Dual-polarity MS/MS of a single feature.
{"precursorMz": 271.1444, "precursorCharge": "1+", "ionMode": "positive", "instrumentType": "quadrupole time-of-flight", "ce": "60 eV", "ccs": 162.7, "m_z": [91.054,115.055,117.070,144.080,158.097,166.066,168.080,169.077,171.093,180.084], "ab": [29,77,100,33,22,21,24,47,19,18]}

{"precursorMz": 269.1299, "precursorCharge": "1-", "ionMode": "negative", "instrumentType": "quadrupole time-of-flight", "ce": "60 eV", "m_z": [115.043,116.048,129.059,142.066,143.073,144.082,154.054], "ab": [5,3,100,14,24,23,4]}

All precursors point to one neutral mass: 270.1371 from 271.1444 as [M+H]+; 270.1372 from 269.1299 as [M-H]-.
Formula	C16H18N2O2
Fragments	from the [M-H]- precursor, 144.082 C10H10N-; 143.073 C10H9N-; 142.066 C10H8N-; 129.059 C9H7N-; 115.043 C8H5N-
Smiles	CCc1cccc2[nH]c(C(=O)NC34COCC3C4)cc12
